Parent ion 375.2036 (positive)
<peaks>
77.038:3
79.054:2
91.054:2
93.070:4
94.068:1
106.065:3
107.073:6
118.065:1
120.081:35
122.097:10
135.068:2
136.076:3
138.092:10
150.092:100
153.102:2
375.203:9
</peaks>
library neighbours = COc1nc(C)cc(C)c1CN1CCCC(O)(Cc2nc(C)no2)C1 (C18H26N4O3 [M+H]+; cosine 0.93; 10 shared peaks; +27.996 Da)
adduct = [M+H]+
neutral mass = 374.1954
candidate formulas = C19H26N4O4 (+2.5 ppm), C17H31FN4S2 (-2.9 ppm), C12H31FN6O2S2 (+7.8 ppm); 61 CHNOPSFCl formulas within 10 ppm
formula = C19H26N4O4
groups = amide, imide, methoxy, urea, pyridine
name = 2-{2,4-dioxo-1,3-diazaspiro[4.5]decan-3-yl}-N-[(2-methoxy-4,6-dimethylpyridin-3-yl)methyl]acetamide
smiles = COc1nc(C)cc(C)c1CNC(=O)CN1C(=O)NC2(CCCCC2)C1=O
instrument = Bruker timsTOF Pro 2
collision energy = 20/40/60 eV combined
ccs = 189.8
